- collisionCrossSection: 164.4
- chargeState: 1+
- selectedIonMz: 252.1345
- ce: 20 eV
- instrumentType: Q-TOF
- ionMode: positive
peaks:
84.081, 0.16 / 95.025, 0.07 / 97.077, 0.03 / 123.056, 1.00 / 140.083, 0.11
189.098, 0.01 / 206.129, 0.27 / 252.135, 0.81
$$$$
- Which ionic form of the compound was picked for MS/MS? [M+H]+
- Formulas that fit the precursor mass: C12H17N3O3 (+0.9 ppm), C9H18FN3O4 (-3.6 ppm), C7H18ClN7O (+4.3 ppm), C10H22NO4P (-5.7 ppm), C12H20ClF2N (+7.9 ppm); 9 CHNOPSFCl formulas within 10 ppm
- Formula: C12H17N3O3
- Formula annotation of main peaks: 206.129 C11H16N3O+; 123.056 C6H7N2O+; 84.081 C5H10N+
- Structure, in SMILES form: CCn1cc(C(=O)NC2(C(=O)O)CCCC2)cn1
- Exam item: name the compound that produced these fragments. 1-(1-ethyl-1H-pyrazole-4-amido)cyclopentane-1-carboxylic acid
